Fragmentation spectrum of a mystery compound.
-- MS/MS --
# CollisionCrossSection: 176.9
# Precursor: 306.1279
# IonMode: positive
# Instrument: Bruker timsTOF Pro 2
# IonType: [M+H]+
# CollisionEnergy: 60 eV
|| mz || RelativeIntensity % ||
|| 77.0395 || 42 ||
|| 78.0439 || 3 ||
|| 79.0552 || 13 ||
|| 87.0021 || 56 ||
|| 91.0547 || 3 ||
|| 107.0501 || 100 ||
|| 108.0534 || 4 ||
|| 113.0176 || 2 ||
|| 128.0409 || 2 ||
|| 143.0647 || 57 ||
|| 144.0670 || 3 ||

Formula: C15H19N3O2S
Smiles: c1(CC(=O)NCc2nnc(C(C)(C)C)s2)cccc(O)c1
Name: N-[(5-tert-butyl-1,3,4-thiadiazol-2-yl)methyl]-2-(3-hydroxyphenyl)acetamide
